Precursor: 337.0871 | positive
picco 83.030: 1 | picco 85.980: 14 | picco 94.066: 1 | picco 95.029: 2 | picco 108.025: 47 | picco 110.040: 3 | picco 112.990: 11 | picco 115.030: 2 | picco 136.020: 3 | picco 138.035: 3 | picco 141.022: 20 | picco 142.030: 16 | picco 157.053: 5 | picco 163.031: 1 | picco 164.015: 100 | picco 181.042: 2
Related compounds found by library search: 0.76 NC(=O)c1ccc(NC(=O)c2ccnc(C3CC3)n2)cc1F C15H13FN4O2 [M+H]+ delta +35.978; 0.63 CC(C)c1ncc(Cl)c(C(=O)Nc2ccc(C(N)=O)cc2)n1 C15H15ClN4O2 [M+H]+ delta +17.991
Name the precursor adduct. [M+H]+
Formula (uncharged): C15H14ClFN4O2
Formula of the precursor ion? C15H15ClFN4O2+
Key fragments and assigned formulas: 164.015 C8H3FNO2+, 141.022 C6H6ClN2+, 108.025 C6H3FN+
The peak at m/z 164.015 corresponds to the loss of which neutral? C7H12ClN3
Present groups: amide; benzene ring; pyrimidine; aryl fluoride; aryl chloride
Give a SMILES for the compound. CC(C)c1ncc(Cl)c(C(=O)Nc2ccc(C(N)=O)c(F)c2)n1
Common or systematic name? N-(4-carbamoyl-3-fluorophenyl)-5-chloro-2-(propan-2-yl)pyrimidine-4-carboxamide
Which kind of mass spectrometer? Bruker timsTOF Pro 2
Energy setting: 60 eV
Collision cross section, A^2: 182.5
